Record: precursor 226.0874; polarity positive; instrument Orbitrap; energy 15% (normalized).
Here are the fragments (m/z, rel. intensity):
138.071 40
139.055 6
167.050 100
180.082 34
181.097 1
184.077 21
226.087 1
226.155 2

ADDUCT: [M+H]+
NEUTRAL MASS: 225.0801
FORMULA: C11H12FNO3
GROUPS: carboxylic acid, amide, benzene ring, aryl fluoride
SMILES: CC(=O)NC(C(=O)O)c1ccc(F)c(C)c1
